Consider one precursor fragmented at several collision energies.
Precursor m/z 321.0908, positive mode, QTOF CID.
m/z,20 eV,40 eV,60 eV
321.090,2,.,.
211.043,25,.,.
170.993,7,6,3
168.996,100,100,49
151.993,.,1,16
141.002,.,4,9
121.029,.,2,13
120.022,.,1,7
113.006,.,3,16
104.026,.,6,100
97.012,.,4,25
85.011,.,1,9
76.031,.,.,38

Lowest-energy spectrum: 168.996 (C7H5O3S+) on top. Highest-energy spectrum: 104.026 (C7H4O+) on top.
- Precursor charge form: [M+H]+
- Fragment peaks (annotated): 211.043 C10H11O3S+, 168.996 C7H5O3S+, 151.993 C7H4O2S+, 113.006 C5H5OS+, 104.026 C7H4O+, 97.012 C5H5S+, 76.031 C6H4+
- What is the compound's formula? C15H16N2O4S
- Exam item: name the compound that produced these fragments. N-(2-hydroxypyridin-3-yl)-2-(propane-2-sulfonyl)benzamide
- Structural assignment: c1ccc(NC(=O)c2ccccc2S(=O)(=O)C(C)C)c(O)n1
